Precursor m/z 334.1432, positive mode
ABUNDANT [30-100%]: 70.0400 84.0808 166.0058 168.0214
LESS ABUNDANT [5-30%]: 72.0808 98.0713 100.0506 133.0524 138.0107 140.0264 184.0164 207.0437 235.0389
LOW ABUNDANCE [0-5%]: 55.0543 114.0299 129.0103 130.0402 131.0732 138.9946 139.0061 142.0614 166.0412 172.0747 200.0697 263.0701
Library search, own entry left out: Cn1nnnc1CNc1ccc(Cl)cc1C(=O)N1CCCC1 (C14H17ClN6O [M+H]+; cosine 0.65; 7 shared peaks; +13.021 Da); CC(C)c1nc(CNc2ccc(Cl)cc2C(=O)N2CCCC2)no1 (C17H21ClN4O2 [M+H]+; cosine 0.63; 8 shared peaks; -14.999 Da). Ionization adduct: [M+H]+. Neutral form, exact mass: 333.1356. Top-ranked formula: C16H20ClN5O. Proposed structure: CCn1ncnc1CNc1ccc(Cl)cc1C(=O)N1CCCC1. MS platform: Orbitrap ID-X. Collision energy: 60% (normalized).
